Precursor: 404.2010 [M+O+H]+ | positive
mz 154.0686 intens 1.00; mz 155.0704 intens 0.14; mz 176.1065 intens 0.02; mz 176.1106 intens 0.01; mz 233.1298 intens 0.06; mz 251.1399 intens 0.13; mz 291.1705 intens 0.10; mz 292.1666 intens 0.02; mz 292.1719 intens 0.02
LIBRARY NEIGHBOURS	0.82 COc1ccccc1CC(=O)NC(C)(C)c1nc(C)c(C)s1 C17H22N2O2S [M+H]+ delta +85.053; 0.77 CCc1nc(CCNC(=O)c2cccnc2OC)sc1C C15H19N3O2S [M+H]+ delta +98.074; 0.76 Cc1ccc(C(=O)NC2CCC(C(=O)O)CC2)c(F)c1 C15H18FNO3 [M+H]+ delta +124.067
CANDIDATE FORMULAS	C21H29N3O2S (+2.0 ppm), C16H29F4N3OS (+5.3 ppm), C15H29ClF3N5O (-6.4 ppm); 70 CHNOPSFCl formulas within 10 ppm
FORMULA	C21H29N3O2S
FRAGMENTS	233.1298 C13H17N2O2+, 154.0686 C8H12NS+
SMILES	COc1ccc(C2CCCN2C(=O)CNC(C)(C)c2nc(C)c(C)s2)cc1
INSTRUMENT	Bruker timsTOF Pro 2
COLLISION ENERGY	20 eV
CCS	199.4
